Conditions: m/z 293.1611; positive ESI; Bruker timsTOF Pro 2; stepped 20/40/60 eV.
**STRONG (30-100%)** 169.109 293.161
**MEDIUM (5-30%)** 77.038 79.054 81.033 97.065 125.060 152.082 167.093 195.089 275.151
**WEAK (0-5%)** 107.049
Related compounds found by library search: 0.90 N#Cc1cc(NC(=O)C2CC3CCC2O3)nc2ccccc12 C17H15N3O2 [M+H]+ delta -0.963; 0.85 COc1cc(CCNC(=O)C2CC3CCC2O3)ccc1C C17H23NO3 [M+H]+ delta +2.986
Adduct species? [M+H]+
Possible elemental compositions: C14H20N4O3 (+1.0 ppm), C12H22F2N4S (+1.7 ppm), C8H21N8O2P (+4.5 ppm), C13H24O7 (+5.5 ppm), C12H17FN8 (-7.5 ppm); 14 CHNOPSFCl formulas within 10 ppm
MolecularFormula: C14H20N4O3
Assign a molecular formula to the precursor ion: C14H21N4O3+
MS2 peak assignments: 275.151 C14H19N4O2+; 195.089 C8H11N4O2+; 169.109 C7H13N4O+; 167.093 C7H11N4O+; 152.082 C7H10N3O+; 97.065 C6H9O+; 79.054 C6H7+; 77.038 C6H5+
Which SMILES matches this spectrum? O=C(C1CC2CCC1O2)N1CCC(c2n[nH]c(=O)[nH]2)CC1
